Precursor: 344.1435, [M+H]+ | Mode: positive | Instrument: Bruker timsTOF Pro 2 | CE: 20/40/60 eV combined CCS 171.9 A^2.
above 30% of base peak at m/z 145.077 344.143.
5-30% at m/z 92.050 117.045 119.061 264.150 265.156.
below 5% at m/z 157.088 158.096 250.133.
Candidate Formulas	C18H21N3O2S (+2.3 ppm), C17H23ClFNO3 (+3.4 ppm), C15H25N3O2S2 (-7.6 ppm), C15H22F5NS (-9.0 ppm), C10H19F6N3O3 (+9.2 ppm); 60 CHNOPSFCl formulas within 10 ppm
Formula	C18H21N3O2S
Name	3-(methanesulfonylmethyl)-2-methyl-N-({5-methylimidazo[1,2-a]pyridin-2-yl}methyl)aniline
Smiles	c1ccc(NCc2cn3c(C)cccc3n2)c(C)c1CS(C)(=O)=O
